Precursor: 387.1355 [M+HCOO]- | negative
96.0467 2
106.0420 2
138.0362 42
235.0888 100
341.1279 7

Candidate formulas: C15H18N8S (-0.6 ppm), C19H19FN2O3 (-2.0 ppm), C17H19ClN6 (+3.9 ppm), C13H25Cl2FN4O (-4.8 ppm), C16H23ClN2O4 (+7.8 ppm); 65 CHNOPSFCl formulas within 10 ppm. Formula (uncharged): C19H19FN2O3. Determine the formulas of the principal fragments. 341.1279 C19H18FN2O3-; 235.0888 C12H12FN2O2-; 138.0362 C7H5FNO-. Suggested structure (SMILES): O=C(NCCC(=O)N1CCOc2ccccc2C1)c1cccc(F)c1. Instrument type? Bruker timsTOF Pro 2. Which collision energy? 20/40/60 eV combined. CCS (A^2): 191.0.
